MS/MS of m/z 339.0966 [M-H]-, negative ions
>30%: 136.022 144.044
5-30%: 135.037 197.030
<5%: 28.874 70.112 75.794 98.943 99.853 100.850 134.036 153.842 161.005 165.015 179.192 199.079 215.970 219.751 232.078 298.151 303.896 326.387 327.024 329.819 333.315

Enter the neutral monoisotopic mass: 340.1035. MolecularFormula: C16H15F3N2O3. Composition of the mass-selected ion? C16H14F3N2O3-. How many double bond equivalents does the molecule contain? 9. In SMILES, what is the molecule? O=C(NCc1ccccc1CO)c1cccc(OCC(F)(F)F)n1. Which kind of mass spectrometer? Bruker timsTOF Pro 2. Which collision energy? 60 eV. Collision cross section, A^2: 184.3.
